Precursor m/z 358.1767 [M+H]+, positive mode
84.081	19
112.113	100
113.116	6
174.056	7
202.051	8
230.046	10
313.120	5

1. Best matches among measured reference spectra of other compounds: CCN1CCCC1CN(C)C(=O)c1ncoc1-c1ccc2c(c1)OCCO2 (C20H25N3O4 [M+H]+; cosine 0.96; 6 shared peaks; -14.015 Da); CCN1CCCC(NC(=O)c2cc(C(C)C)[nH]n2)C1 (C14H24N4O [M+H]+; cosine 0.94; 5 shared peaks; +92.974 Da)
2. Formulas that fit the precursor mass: C19H23N3O4 (+1.6 ppm), C10H22F3N9S (+6.5 ppm), C12H28N3O7P (+8.2 ppm); 55 CHNOPSFCl formulas within 10 ppm
3. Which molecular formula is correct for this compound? C19H23N3O4
4. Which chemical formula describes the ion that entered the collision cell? C19H24N3O4+
5. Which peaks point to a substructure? 84.081 = tetrahydropyridinium (piperidine type)
6. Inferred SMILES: CCN1CCCC(NC(=O)c2ncoc2-c2ccc3c(c2)OCCO3)C1
7. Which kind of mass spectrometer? Bruker timsTOF Pro 2
8. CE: 40 eV
9. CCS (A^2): 195.7
